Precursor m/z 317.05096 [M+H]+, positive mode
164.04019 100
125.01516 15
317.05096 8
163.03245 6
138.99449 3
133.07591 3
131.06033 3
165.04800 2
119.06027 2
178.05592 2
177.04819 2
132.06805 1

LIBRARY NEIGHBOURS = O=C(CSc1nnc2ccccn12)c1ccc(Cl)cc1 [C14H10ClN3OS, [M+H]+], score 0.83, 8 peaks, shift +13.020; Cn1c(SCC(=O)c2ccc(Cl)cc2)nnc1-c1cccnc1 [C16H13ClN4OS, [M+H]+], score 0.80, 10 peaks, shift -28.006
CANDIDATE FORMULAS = C16H13ClN2OS (-0.1 ppm), C11H16ClF2O4P (-1.9 ppm), C8H8F4N4O5 (+1.9 ppm), C14H9FN4O2S (+2.1 ppm), C6H13F4N2O6P (-3.3 ppm); 36 CHNOPSFCl formulas within 5 ppm
FORMULA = C16H13ClN2OS
FRAGMENTS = 164.04019 C8H8N2S+; 163.03245 C8H7N2S+; 125.01516 C7H6Cl+
SMILES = Cn1c(SCC(=O)c2ccc(Cl)cc2)nc2ccccc21
INSTRUMENT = Orbitrap ID-X
COLLISION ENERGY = NCE 45%
